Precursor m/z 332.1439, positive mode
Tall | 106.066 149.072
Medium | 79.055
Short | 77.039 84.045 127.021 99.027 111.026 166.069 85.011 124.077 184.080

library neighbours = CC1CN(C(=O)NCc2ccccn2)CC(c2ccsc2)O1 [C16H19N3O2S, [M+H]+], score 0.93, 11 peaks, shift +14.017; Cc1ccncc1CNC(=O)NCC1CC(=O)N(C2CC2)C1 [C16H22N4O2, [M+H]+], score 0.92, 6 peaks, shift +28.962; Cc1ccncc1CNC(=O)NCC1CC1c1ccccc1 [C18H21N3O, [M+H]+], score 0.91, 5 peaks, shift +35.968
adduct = [M+H]+
candidate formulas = C25H17N (+1.6 ppm), C17H21N3O2S (+3.6 ppm), C9H25N5O4S2 (+5.5 ppm), C11H24Cl2FN5O (+7.3 ppm), C12H21F4N3OS (+7.5 ppm); 52 CHNOPSFCl formulas within 10 ppm
formula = C17H21N3O2S
fragments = 149.072 C8H9N2O+; 106.066 C7H8N+; 77.039 C6H5+
rdbe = 9
smiles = Cc1cccc(CNC(=O)N2CC(C)OC(c3ccsc3)C2)n1
instrument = Bruker timsTOF Pro 2
collision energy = 40 eV
ccs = 183.1
